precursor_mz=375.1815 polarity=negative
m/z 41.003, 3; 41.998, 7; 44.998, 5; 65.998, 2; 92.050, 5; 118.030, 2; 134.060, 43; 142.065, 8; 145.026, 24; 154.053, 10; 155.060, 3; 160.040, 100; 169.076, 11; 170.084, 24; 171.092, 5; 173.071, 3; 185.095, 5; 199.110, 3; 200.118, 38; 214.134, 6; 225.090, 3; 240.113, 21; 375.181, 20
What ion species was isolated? [M-H]-. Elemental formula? C22H24N4O2. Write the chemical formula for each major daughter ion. 240.113 C14H14N3O-, 200.118 C12H14N3-, 170.084 C11H10N2-, 169.076 C11H9N2-, 160.040 C9H6NO2-, 154.053 C10H6N2-, 142.065 C10H8N-, 134.060 C8H8NO-. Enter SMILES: CC(=O)c1cccc(NC(=O)Cn2cc(-c3ccc(C)cc3)c(N(C)C)n2)c1. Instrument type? Orbitrap ID-X. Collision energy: NCE 45%.
